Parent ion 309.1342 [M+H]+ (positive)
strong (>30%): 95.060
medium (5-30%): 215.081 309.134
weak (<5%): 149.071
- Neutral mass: 308.1273
- Formulas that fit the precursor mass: C17H16N4O2 (-1.3 ppm), C9H18ClFN8O (-2.2 ppm), C11H21ClF4N2O (-3.0 ppm), C14H25FO2S2 (-3.5 ppm), C10H13FN10O (+3.7 ppm); 19 CHNOPSFCl formulas within 5 ppm
- Molecular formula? C17H16N4O2
- Output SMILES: O=C(CCCc1nc(=O)c2ccccc2[nH]1)Nc1ccncc1
- MS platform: Orbitrap ID-X
- CE: NCE 20%
